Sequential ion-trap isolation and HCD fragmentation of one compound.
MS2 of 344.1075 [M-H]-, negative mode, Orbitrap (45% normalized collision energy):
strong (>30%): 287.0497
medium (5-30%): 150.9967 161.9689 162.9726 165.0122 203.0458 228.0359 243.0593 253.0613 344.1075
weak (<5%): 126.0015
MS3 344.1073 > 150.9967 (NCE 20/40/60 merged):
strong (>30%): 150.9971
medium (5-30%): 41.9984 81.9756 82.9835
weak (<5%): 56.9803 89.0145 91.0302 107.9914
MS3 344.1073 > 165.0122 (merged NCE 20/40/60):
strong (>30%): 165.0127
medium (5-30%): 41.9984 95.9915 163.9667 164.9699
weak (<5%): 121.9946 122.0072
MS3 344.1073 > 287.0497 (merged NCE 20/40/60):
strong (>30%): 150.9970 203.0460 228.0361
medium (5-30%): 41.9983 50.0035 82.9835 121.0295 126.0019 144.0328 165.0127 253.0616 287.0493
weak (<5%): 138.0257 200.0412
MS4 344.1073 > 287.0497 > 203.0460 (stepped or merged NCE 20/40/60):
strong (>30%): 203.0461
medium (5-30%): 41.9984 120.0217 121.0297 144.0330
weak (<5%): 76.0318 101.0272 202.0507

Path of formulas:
C17H18N3O3S- -(C11H15NO2)-> C6H3N2OS-
C17H18N3O3S- -(C10H13NO2)-> C7H5N2OS-
C17H18N3O3S- -(C3H7N)-> C14H11N2O3S-
{"formula": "C17H19N3O3S", "smiles": "CCN1CCc2nc(NC(=O)c3ccc(C(=O)OC)cc3)sc2C1", "name": "METHYL 4-({5-ETHYL-4H,5H,6H,7H-[1,3]THIAZOLO[5,4-C]PYRIDIN-2-YL}CARBAMOYL)BENZOATE"}
